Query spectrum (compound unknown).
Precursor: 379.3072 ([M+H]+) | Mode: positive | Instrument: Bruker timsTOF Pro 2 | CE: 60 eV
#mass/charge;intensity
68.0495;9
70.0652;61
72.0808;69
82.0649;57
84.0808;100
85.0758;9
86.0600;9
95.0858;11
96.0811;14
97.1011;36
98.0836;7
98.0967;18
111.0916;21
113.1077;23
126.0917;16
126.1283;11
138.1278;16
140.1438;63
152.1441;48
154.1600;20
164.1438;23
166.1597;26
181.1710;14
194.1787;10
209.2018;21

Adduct [M+H]+ -> M = 379.3072 - 1.0073 = 378.2999 Da
For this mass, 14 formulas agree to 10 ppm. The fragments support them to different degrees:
C14H38N10S -0.6 ppm, 94%
C21H38N4O2 +1.2 ppm, 100%
C14H35FN10O +5.3 ppm, 97%
C17H34N10 +8.3 ppm, 98%
C26H38N2 -9.5 ppm, 97%
Although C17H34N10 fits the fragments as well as C21H38N4O2 does, the formula is C21H38N4O2 (+1.2 ppm, RDBE 5).
Breaking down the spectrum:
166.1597 C11H20N+, loss of C10H19N3O2
164.1438 C11H18N+, loss of C10H21N3O2
152.1441 C10H18N+, loss of C11H21N3O2
140.1438 C9H18N+, loss of C12H21N3O2
97.1011 C7H13+, loss of C14H26N4O2
84.0808 C5H10N+, loss of C16H29N3O2; tetrahydropyridinium (piperidine type)
82.0649 C5H8N+, loss of C16H31N3O2
72.0808 C4H10N+, loss of C17H29N3O2
70.0652 C4H8N+, loss of C17H31N3O2
Fragments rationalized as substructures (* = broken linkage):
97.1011 *CC1CCCCC1
84.0808 *C1CCN(*)CC1
82.0649 *C1CCN(*)CC1
These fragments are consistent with N-(1-acetylpiperidin-4-yl)-2-[4-(cyclohexylmethyl)-1,4-diazepan-1-yl]acetamide, C21H38N4O2 (CC(=O)N1CCC(NC(=O)CN2CCCN(CC3CCCCC3)CC2)CC1).
